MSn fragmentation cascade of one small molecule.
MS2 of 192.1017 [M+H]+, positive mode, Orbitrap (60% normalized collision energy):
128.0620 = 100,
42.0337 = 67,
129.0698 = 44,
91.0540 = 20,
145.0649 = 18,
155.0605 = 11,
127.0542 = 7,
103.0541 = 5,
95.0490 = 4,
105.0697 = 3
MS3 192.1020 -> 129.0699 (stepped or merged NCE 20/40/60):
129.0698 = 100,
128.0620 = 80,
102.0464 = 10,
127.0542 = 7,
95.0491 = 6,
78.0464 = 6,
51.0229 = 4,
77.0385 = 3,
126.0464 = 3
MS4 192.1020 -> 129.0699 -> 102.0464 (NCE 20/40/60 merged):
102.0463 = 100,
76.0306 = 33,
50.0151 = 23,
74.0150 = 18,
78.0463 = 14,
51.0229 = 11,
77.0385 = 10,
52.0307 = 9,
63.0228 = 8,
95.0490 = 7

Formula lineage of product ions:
C11H14NO2+ -(CH5NO2)-> C10H9+ -(C2H3)-> C8H6+
- From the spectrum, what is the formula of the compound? C11H13NO2
- Any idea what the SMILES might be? NC1(C(=O)O)CC(c2ccccc2)C1
